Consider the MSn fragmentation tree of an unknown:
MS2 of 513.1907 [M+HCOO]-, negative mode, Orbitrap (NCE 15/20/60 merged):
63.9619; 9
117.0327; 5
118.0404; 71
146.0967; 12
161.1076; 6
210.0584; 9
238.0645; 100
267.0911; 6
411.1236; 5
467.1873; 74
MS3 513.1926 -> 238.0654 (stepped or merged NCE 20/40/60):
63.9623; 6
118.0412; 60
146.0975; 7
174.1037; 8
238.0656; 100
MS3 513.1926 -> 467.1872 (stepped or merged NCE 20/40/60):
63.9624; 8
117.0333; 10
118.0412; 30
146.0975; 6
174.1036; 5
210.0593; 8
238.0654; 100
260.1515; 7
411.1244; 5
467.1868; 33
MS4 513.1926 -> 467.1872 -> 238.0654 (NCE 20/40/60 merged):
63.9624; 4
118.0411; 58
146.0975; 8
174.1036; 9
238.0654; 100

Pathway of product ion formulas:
C24H29N6O5S- -(C14H17N3O3)-> C10H12N3O2S-
C24H29N6O5S- -(CH2O2)-> C23H27N6O3S- -(C13H15N3O)-> C10H12N3O2S-
Formula: C23H28N6O3S
Smiles: c12ccccc1c(CCNC(=O)CN(C)S(=O)(=O)c1ccc3c(c1)nnn3C(C)CC)c[nH]2
